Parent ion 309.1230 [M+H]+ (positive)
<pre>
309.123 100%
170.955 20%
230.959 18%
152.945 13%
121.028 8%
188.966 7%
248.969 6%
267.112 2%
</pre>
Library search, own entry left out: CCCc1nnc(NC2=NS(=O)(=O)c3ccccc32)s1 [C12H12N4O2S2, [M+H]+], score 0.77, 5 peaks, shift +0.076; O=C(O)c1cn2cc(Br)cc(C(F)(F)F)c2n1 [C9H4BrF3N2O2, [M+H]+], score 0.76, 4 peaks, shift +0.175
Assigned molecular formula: C18H16N2O3
Which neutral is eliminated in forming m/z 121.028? C11H12N2O
What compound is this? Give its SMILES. COc1ccc(-n2ncc3c2CC(c2ccco2)CC3=O)cc1
MS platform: Orbitrap ID-X
Which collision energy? NCE 20
